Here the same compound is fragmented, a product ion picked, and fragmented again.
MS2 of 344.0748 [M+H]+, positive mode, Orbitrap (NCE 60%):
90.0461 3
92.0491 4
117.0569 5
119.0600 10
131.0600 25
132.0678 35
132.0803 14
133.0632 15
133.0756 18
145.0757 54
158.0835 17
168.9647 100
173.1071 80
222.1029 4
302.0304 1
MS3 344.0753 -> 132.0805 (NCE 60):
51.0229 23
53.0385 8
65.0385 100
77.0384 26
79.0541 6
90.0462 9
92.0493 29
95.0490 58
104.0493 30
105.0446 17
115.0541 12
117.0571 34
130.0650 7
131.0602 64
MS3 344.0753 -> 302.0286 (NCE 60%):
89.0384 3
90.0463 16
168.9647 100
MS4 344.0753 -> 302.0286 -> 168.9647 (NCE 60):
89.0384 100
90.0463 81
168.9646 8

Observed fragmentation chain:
C17H19BrN3+ -(C3H6)-> C14H13BrN3+ -(C7H7N3)-> C7H6Br+
1. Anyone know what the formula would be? C17H18BrN3
2. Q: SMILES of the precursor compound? CCCn1c(CNc2ccc(Br)cc2)nc2ccccc21
